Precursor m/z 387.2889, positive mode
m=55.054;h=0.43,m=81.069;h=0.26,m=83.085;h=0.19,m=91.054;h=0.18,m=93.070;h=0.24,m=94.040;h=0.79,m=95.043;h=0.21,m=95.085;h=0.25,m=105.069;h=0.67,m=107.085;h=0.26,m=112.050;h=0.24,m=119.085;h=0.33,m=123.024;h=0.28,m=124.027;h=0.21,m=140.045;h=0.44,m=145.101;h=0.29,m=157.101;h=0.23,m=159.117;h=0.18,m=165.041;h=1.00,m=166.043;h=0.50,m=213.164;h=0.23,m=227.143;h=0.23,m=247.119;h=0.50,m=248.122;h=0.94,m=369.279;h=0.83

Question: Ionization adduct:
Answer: [M+H-2H2O]+
Question: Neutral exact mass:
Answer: 422.3032
Question: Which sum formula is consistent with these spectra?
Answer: C25H42O5
Question: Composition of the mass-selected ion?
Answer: C25H39O3+
Question: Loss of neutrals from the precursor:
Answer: H2O (water) to 369.279
Question: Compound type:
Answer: Bile acids, alcohols and derivatives
Question: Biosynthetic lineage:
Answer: Terpenoids / Steroids
Question: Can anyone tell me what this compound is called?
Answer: Methyl cholate
Question: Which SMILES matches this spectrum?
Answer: COC(=O)CCC(C)C1CCC2C3C(O)CC4CC(O)CCC4(C)C3CC(O)C12C
Question: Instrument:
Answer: Orbitrap ID-X
Question: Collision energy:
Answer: NCE 20/30/60 merged
